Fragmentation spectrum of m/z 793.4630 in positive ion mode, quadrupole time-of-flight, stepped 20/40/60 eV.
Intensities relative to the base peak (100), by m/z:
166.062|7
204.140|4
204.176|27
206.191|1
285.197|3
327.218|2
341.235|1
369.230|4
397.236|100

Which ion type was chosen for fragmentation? [2M+H]+
Molecular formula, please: C21H28N6O2
Composition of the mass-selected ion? C42H57N12O4+
Predicted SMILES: Cc1nc(Cn2cc(C(=O)N3CCC4(CC3)C3CC5CC(C3)CC4C5)nn2)no1
